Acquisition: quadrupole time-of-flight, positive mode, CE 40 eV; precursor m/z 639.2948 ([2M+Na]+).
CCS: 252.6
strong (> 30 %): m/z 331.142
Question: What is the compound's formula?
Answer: C19H20N2O2
